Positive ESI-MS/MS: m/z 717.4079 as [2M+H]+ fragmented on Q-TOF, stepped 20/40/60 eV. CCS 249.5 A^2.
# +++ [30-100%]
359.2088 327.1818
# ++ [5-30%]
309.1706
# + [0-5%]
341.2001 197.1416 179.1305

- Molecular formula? C19H26N4O3
- Fragment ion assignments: 359.2088 C19H27N4O3+; 327.1818 C18H23N4O2+; 309.1706 C18H21N4O+
- Structure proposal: COCc1cccc(CC(=O)NCC2CC(c3nncn3C)CC2O)c1
